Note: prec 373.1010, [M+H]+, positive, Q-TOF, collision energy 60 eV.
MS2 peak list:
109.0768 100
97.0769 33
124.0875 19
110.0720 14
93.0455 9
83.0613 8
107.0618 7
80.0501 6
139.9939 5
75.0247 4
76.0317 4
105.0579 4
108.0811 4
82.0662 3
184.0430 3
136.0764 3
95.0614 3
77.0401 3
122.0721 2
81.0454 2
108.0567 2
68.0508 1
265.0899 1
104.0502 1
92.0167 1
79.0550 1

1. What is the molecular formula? C14H20N4O4S2
2. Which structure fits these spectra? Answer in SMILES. Cc1nn(C)cc1CNS(=O)(=O)c1ccc(S(=O)(=O)N(C)C)cc1
3. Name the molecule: N4-[(1,3-dimethyl-1H-pyrazol-4-yl)methyl]-N1,N1-dimethylbenzene-1,4-disulfonamide
